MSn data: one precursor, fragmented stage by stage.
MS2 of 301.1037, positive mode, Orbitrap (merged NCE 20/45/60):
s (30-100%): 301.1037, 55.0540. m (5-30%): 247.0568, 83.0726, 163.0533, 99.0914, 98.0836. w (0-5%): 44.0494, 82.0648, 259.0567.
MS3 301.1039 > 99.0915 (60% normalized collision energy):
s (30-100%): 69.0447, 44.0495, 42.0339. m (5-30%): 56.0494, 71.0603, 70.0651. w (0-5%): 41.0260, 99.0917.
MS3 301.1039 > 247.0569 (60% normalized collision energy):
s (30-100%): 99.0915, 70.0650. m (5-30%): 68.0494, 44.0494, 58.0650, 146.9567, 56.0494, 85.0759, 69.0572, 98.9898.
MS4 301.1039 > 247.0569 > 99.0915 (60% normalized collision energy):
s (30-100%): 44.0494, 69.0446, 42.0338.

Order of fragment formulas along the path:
C13H21N2O2S2+ -(C8H10O2S2)-> C5H11N2+
C13H21N2O2S2+ -(C4H6)-> C9H15N2O2S2+ -(C4H4O2S2)-> C5H11N2+
- Which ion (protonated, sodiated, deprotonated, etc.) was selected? [M+H]+
- Predicted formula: C13H20N2O2S2
- Compound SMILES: O=S(=O)(c1cccs1)N1CCCN(C2CCC2)CC1
